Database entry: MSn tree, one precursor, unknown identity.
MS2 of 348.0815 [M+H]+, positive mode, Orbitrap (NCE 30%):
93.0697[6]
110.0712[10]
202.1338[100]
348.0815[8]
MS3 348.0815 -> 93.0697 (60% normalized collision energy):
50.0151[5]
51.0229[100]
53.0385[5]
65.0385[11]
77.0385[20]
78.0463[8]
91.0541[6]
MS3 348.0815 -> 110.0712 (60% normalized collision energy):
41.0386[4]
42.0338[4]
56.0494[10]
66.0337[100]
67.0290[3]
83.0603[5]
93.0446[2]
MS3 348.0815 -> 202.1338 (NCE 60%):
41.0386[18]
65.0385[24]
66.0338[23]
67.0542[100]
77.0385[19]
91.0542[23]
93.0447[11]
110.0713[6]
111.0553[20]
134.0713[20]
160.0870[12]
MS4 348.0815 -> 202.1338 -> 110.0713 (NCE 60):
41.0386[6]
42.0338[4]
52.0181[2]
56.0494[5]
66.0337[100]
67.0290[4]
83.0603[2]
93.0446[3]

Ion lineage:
C15H19BrN5+ -(C8H10BrN5)-> C7H9+
C15H19BrN5+ -(C10H11BrN2)-> C5H8N3+
C15H19BrN5+ -(C3H3BrN2)-> C12H16N3+ -(C7H8)-> C5H8N3+
FORMULA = C15H18BrN5
SMILES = N1(c2cncc(C)n2)C2CCC1CC(n1cc(Br)cn1)C2
